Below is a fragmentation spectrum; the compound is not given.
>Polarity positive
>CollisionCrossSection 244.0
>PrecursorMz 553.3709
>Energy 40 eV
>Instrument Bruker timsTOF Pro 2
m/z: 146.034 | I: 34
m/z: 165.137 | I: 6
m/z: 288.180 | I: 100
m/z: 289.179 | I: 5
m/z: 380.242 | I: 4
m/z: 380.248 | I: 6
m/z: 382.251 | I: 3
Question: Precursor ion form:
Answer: [2M+Na]+
Question: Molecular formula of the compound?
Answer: C13H23N5O
Question: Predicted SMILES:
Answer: CN(C)CC1CCN(C(=O)NCc2cc[nH]n2)CC1
Question: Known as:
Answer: 4-[(dimethylamino)methyl]-N-[(1H-pyrazol-3-yl)methyl]piperidine-1-carboxamide
